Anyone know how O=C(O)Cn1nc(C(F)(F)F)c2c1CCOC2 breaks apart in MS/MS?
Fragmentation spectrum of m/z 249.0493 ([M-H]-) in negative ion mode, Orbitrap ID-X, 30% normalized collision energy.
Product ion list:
68.9953 19
105.0454 7
135.0359 5
155.0420 79
161.0326 8
163.0482 4
173.0326 23
175.0482 100
193.0587 4
205.0587 6
219.0380 7
